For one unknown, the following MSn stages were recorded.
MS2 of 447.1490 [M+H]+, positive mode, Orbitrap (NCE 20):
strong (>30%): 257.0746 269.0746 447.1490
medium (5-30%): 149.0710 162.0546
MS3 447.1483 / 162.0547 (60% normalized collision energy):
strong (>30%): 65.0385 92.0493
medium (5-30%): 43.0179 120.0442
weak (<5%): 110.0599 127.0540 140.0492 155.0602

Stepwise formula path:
C24H23N4O3S+, minus C15H15N3OS gives C9H8NO2+
{"formula": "C24H22N4O3S", "smiles": "CCN1C(=O)c2cccnc2Sc2cc(CNC(=O)c3ccc(NC(C)=O)cc3)ccc21", "name": "4-ACETAMIDO-N-[(6-ETHYL-5-OXO-5,6-DIHYDROPYRIDO[2,3-B][1,5]BENZOTHIAZEPIN-9-YL)METHYL]BENZAMIDE"}
